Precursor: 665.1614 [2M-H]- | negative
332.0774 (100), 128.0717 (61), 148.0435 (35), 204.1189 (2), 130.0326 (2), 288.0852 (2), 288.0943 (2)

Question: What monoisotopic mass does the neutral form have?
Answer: 333.0846
Question: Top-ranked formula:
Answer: C14H17F2NO4S
Question: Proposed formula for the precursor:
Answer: C28H33F4N2O8S2-
Question: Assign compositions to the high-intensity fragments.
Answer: 332.0774 C14H16F2NO4S-; 148.0435 C5H10NO2S-; 128.0717 C6H10NO2-
Question: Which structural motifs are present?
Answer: carboxylic acid; sulfonamide; benzene ring; piperidine; aryl fluoride
Question: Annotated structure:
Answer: O=C(O)C1CCCN(S(=O)(=O)CCc2c(F)cccc2F)C1
Question: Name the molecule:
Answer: 1-[2-(2,6-difluorophenyl)ethanesulfonyl]piperidine-3-carboxylic acid
Question: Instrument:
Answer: Bruker timsTOF Pro 2
Question: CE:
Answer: 40 eV
Question: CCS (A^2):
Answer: 227.7
